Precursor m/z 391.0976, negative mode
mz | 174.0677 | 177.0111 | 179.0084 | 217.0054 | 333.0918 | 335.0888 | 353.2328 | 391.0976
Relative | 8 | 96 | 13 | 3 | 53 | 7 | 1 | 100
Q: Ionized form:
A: [M-H]-
Q: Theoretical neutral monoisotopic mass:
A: 392.1040
Q: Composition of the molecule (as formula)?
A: C21H17ClN4O2
Q: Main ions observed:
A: 333.0918 C19H14ClN4-, 217.0054 C12H6ClO2-, 177.0111 C10H6ClO-
Q: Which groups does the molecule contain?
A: amide, benzene ring, aryl chloride
Q: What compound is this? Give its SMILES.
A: Cn1cnnc1-c1cccc(NC(=O)COc2ccc(Cl)c3ccccc23)c1
Q: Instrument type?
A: Bruker timsTOF Pro 2
Q: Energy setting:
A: 20 eV
Q: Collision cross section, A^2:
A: 198.6
